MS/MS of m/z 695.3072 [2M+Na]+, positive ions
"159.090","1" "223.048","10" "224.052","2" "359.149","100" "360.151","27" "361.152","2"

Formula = C19H20N4O2
Precursor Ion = C38H40N8NaO4+
Rdbe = 12
Smiles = CC(c1ccccn1)N(C)C(=O)CCc1nc2ccccc2c(=O)[nH]1
Name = N-methyl-3-(4-oxo-3,4-dihydroquinazolin-2-yl)-N-[1-(pyridin-2-yl)ethyl]propanamide
Instrument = Bruker timsTOF Pro 2
Collision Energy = stepped 20/40/60 eV
Ccs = 241.6
